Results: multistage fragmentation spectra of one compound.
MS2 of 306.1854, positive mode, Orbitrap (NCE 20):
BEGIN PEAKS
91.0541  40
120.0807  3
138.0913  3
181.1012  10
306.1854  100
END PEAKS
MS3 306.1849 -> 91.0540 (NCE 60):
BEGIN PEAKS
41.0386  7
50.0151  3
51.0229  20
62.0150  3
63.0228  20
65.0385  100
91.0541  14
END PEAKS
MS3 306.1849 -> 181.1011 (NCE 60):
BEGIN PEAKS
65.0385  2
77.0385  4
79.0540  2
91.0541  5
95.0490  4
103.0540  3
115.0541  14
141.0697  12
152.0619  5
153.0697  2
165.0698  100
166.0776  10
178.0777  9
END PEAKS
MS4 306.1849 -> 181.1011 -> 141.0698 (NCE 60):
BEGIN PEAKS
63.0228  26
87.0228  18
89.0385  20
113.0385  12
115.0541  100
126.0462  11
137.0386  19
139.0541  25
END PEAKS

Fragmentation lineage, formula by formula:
C21H24NO+ -(C14H17NO)-> C7H7+
C21H24NO+ -(C7H11NO)-> C14H13+ -(C3H4)-> C11H9+
{"adduct": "[M+H]+", "formula": "C21H23NO", "smiles": "O=C(C1CC=CCC1)N(Cc1ccccc1)Cc1ccccc1"}
